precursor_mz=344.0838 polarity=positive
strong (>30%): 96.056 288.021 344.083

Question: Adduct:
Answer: [M+H]+
Question: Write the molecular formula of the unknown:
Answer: C14H18ClN3O3S
Question: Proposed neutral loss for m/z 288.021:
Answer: C4H8
Question: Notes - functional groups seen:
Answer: phenol; sulfonamide; benzene ring; pyrazole; aryl chloride
Question: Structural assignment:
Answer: CC(CC)n1ncc(NS(=O)(=O)c2ccc(Cl)c(O)c2)c1C
Question: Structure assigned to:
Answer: N-[1-(butan-2-yl)-5-methyl-1H-pyrazol-4-yl]-4-chloro-3-hydroxybenzene-1-sulfonamide
Question: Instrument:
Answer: Bruker timsTOF Pro 2
Question: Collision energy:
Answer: 20 eV
Question: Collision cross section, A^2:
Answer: 178.6
